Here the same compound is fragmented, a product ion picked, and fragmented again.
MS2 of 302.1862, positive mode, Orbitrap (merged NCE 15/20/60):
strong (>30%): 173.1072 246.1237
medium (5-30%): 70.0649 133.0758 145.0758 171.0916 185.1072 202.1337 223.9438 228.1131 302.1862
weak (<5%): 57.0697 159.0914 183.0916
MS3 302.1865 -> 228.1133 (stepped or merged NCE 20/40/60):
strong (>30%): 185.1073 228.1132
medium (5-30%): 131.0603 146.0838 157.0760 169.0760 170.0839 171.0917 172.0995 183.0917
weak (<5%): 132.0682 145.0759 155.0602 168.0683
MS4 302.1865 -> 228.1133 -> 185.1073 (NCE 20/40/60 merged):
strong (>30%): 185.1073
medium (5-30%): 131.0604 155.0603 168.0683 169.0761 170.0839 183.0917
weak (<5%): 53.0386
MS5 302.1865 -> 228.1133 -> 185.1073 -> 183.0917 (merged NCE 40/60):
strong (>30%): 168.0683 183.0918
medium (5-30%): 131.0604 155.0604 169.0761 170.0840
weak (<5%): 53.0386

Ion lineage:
C17H24N3O2+ -(C4H10O)-> C13H14N3O+ -(CHNO)-> C12H13N2+ -(H2)-> C12H11N2+
{"adduct": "[M+H]+", "formula": "C17H23N3O2", "smiles": "CC(C)(C)OC(=O)N1CCC(c2nc3ccccc3n2C)C1", "name": "tert-butyl 3-(1-methyl-1H-1,3-benzodiazol-2-yl)pyrrolidine-1-carboxylate"}
